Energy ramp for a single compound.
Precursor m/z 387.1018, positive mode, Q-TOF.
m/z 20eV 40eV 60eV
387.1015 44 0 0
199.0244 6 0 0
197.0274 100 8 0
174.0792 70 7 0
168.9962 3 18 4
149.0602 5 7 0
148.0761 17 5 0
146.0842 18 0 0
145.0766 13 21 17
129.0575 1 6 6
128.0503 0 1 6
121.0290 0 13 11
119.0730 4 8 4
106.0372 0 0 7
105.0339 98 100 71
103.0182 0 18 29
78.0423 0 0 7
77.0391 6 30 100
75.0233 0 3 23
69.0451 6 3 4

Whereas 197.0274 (C9H9O3S+) is the most intense fragment under gentle conditions, 77.0391 (C6H5+) prevails under harsh ones.
{"adduct": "[M+H]+", "fragments": "197.0274 C9H9O3S+, 174.0792 C10H10N2O+, 168.9962 C7H5O3S+, 146.0842 C9H10N2+, 145.0766 C9H9N2+, 121.0290 C7H5O2+, 105.0339 C7H5O+, 103.0182 C7H3O+", "formula": "C19H18N2O5S", "smiles": "CCOC(=O)c1ccc(S(=O)(=O)Nc2c(C)noc2-c2ccccc2)cc1"}
